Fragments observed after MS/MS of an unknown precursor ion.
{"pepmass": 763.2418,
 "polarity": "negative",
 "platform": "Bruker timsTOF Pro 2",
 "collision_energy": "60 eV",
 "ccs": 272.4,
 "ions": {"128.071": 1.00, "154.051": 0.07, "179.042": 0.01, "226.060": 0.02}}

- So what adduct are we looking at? [2M-H]-
- What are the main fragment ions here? 154.051 C7H8NO3-, 128.071 C6H10NO2-
- Fragment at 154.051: C7H8NO3-
- What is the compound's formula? C17H17F3N4O3
- Number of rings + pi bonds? 10
- What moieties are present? carboxylic acid, urea, benzene ring, pyrazole, trifluoromethyl
- Structure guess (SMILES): c1cccc(-n2ncc(NC(=O)NC3CCC(C(=O)O)C3)c2C(F)(F)F)c1
